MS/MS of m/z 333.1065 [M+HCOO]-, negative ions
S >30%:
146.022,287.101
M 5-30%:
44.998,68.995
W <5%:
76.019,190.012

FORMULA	C13H15F3N2O2
PRECURSOR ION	C14H16F3N2O4-
SMILES	O=C(NCC1CCCOC1)c1ccc(C(F)(F)F)nc1
INSTRUMENT	Orbitrap ID-X
COLLISION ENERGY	merged NCE 15/20/60
